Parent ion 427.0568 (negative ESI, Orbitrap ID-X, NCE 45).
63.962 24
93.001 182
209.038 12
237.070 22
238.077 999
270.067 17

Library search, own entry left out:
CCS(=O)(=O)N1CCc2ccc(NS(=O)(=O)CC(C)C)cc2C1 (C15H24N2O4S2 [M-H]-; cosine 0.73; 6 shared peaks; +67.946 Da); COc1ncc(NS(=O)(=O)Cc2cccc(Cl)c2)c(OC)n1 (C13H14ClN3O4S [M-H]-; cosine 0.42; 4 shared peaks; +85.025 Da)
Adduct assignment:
[M-H]-
Identify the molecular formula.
C18H21ClN2O4S2
MS2 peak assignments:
93.001 C2H5O2S-
Structural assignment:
CCS(=O)(=O)N1CCc2ccc(NS(=O)(=O)Cc3ccc(Cl)cc3)cc2C1
